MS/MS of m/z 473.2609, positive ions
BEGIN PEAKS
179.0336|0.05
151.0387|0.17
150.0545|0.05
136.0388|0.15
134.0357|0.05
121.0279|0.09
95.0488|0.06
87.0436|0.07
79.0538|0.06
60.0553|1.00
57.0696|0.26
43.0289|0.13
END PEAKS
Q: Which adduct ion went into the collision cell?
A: [M+H]+
Q: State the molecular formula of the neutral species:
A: C21H36N4O8
Q: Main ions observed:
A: 151.0387 C8H7O3+, 136.0388 C7H6NO2+, 121.0279 C7H5O2+, 95.0488 C6H7O+, 87.0436 C4H7O2+, 60.0553 CH6N3+, 57.0696 C4H9+, 43.0289 CH3N2+
Q: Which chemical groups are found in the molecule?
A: carboxylic acid; ester; amide; alcohol; methoxy; guanidine
Q: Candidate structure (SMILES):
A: CCCCCCCC(=O)OCC(O)C(OC)C1OC(C(=O)O)=CC(N=C(N)N)C1NC(C)=O
Q: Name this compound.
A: Laninamivir octanoate
Q: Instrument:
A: Orbitrap ID-X
Q: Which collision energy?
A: 60% (normalized)
